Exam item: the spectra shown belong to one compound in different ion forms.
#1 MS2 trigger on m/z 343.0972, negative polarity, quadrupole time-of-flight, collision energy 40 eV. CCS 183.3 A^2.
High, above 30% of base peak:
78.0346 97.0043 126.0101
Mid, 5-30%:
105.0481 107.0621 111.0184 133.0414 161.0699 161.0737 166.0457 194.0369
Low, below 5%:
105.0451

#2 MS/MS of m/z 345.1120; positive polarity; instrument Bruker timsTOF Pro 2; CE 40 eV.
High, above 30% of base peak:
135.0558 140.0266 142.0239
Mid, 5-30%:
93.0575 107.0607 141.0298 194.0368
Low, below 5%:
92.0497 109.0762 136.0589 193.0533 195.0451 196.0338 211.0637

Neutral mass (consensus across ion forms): 344.1045 from 343.0972 as [M-H]-, 344.1047 from 345.1120 as [M+H]+
- Molecular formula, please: C17H17ClN4O2
- Give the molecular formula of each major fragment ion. from the [M+H]+ precursor, 194.0368 C10H9ClNO+; 140.0266 C7H7ClN+; 135.0558 C7H7N2O+; 107.0607 C6H7N2+; 93.0575 C6H7N+
- Deduced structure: O=C(NCc1ccncc1)NC1CCN(c2ccc(Cl)cc2)C1=O
- Proper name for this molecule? 3-[1-(4-chlorophenyl)-2-oxopyrrolidin-3-yl]-1-[(pyridin-4-yl)methyl]urea
